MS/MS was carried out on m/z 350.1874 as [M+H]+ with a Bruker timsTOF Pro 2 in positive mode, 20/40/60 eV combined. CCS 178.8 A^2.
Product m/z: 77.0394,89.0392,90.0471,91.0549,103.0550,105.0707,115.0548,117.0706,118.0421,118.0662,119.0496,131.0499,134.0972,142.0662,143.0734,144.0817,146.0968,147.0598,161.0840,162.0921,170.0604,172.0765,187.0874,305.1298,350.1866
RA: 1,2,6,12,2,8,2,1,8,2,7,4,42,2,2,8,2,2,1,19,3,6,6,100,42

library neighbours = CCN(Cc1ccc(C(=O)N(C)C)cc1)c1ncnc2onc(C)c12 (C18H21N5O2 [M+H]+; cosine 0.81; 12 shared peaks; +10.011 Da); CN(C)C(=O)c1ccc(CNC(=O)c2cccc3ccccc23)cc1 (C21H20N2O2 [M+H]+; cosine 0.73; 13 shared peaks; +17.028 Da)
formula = C21H23N3O2
precursor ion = C21H24N3O2+
fragments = 305.1298 C19H17N2O2+, 162.0921 C10H12NO+, 134.0972 C9H12N+
rdbe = 12
smiles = CN(C)C(=O)c1ccc(CNC(=O)c2cccc(N3CC=CC3)c2)cc1
